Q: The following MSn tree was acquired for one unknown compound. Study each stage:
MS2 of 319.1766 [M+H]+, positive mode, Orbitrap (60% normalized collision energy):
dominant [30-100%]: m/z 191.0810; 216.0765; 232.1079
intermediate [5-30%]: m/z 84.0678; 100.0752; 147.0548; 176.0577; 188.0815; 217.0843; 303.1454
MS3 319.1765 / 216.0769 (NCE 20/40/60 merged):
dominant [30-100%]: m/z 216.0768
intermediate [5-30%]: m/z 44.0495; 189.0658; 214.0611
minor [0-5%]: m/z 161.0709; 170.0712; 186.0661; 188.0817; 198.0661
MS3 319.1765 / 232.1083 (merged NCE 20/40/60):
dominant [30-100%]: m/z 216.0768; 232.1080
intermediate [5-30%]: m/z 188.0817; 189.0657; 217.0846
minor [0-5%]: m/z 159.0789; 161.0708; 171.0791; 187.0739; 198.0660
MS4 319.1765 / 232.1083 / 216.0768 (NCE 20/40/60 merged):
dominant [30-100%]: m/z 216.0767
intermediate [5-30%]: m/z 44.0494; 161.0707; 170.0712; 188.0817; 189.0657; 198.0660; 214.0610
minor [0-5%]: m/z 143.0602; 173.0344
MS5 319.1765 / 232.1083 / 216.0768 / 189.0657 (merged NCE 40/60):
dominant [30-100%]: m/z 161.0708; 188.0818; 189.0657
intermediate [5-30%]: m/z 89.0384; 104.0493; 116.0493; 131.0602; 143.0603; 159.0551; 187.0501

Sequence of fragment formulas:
C16H23N4O3+, minus C5H13NO gives C11H10N3O2+
C16H23N4O3+, minus C4H9NO gives C12H14N3O2+, minus CH4 gives C11H10N3O2+, minus CHN gives C10H9N2O2+
Q: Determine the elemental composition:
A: C16H22N4O3
Q: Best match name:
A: 2-[4-(6,7-dimethoxyquinazolin-4-yl)piperazin-1-yl]ethan-1-ol
Q: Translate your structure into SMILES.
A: COc1cc2ncnc(N3CCN(CCO)CC3)c2cc1OC
